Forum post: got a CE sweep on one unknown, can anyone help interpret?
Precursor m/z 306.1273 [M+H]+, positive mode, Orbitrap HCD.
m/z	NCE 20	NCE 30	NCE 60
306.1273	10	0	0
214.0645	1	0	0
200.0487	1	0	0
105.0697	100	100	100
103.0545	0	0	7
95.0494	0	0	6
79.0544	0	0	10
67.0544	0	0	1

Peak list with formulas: 105.0697 C8H9+, 79.0544 C6H7+
Identify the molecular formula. C15H19N3O2S
In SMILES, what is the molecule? Cc1ccccc1CSc1n[nH]c(=O)n1CC1CCCO1
Which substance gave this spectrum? 3-{[(2-methylphenyl)methyl]sulfanyl}-4-[(oxolan-2-yl)methyl]-4,5-dihydro-1H-1,2,4-triazol-5-one
